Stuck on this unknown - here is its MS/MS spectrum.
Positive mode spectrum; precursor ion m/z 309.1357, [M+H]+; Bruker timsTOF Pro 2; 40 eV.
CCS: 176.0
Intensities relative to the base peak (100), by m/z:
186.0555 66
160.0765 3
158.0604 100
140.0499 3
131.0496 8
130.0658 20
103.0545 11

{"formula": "C17H16N4O2", "groups": "amide, pyridine, furan, pyrimidine", "smiles": "Cc1nccc(CNC(=O)c2ccc(-c3ccco3)nc2C)n1"}
